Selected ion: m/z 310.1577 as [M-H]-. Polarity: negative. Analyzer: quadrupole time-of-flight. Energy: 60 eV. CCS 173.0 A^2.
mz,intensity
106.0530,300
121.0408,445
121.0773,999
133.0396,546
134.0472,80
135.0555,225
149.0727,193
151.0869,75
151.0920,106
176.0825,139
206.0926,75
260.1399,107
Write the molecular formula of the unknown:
C15H22FN3O3
What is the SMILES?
O=C(c1c[nH]nc1C1CCOCC1)N1CCCC(F)(CO)C1
